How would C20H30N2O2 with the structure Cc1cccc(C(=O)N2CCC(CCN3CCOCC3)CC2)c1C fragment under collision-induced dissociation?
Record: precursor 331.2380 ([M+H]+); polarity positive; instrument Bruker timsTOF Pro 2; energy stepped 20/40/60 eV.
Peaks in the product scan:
<pre>
133.065=100.0
331.239=61.8
105.070=53.4
79.054=8.5
77.039=6.9
103.055=5.5
</pre>
Ion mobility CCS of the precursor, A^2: 179.8
